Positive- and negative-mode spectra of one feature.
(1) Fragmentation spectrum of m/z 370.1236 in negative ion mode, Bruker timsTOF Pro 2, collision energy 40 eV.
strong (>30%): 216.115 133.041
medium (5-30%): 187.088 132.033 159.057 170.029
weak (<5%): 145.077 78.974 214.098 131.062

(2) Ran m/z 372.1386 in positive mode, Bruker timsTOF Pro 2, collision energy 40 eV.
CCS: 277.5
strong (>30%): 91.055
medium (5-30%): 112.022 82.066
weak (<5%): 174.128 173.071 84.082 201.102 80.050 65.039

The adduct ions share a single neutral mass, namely 371.1309 from 370.1236 as [M-H]-, 371.1313 from 372.1386 as [M+H]+.
Neutral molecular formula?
C19H21N3O3S
Determine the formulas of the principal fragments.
from the [M-H]- precursor, 216.115 C12H14N3O-, 187.088 C11H11N2O-, 159.057 C9H7N2O-, 133.041 C7H5N2O-, 132.033 C7H4N2O-
Best-matching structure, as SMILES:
O=c1[nH]c2ccccc2n1C1CCN(S(=O)(=O)Cc2ccccc2)CC1
